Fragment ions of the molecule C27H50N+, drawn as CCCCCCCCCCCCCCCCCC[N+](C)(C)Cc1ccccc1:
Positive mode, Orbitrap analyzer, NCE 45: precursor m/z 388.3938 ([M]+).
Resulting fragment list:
LARGE [above 30% of base peak]: 91.0538 [C7H7+],58.0648 [C3H8N+]
MEDIUM [5-30%]: 296.3315 [C20H42N+]
SMALL [below 5%]: 388.3938 [C27H50N+]
